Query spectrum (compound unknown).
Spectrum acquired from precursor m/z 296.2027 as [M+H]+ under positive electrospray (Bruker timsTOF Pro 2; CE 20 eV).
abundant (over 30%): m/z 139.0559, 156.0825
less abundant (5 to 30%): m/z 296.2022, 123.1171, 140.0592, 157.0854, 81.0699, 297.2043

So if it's [M+H]+, the molecule itself is 296.2027 - 1.0073 = 295.1954 Da.
Of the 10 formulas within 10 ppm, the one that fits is C17H26FNO2 (+2.3 ppm, RDBE 5).
Which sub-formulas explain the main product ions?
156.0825 C8H11FNO+, loss of C9H16O
139.0559 C8H8FO+, loss of C9H19NO
123.1171 C9H15+, loss of C8H12FNO2
81.0699 C6H9+, loss of C11H18FNO2
These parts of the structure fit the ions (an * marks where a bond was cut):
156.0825 *NCc1cc(OC)ccc1F
139.0559 *Cc1cc(OC)ccc1F
123.1171 *CC(*)(C)C1CCCCC1
81.0699 *C1CCCCC1
We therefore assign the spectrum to c1(F)ccc(OC)cc1CNC(C)(CO)C1CCCCC1, a compound of formula C17H26FNO2.
